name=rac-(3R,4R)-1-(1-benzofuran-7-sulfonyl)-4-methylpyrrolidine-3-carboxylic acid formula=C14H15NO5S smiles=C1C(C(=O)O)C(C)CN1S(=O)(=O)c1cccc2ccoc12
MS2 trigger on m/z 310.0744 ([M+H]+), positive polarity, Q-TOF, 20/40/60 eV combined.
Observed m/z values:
89.0396:66[C7H5+] 117.0343:93[C8H5O+] 180.9961:53[C8H5O3S+] 212.1079:33 264.0699:100[C13H14NO3S+] 292.0644:53[C14H14NO4S+] 310.0751:5[C14H16NO5S+]
